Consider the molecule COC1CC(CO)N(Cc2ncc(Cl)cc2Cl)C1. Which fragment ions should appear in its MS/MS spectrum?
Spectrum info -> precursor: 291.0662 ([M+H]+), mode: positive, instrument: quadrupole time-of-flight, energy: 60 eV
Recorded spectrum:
ion at 159.972, 757 (C6H4Cl2N+)
ion at 147.972, 59 (C5H4Cl2N+)
ion at 144.102, 72 (C7H14NO2+)
ion at 132.961, 232
ion at 125.003, 905
ion at 123.995, 1000 (C6H3ClN+)
ion at 96.984, 67 (C5H2Cl+)
ion at 90.034, 84 (C6H4N+)
ion at 86.061, 83 (C4H8NO+)
ion at 80.050, 113 (C5H6N+)
ion at 72.985, 83
ion at 68.050, 64 (C4H6N+)
